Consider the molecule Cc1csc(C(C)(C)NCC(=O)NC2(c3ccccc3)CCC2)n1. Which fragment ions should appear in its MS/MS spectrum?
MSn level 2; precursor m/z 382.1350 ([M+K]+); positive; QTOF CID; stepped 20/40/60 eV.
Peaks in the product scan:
130.0535 254 C8H6N2+; 141.0559 245 C5H12KNO+; 144.0796 656 C10H10N+; 171.0926 255 C11H11N2+; 229.0812 298; 229.1342 999 C14H17N2O+; 229.1403 303; 232.0974 272; 295.0664 707; 382.1349 307 C19H25KN3OS+
